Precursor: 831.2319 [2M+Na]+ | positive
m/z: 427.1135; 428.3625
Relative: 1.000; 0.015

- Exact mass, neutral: 404.1228
- Determine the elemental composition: C20H24N2O3S2
- Ring/double-bond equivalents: 10
- Instrument: Bruker timsTOF Pro 2
- Which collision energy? 40 eV
- Collision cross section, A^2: 274.9
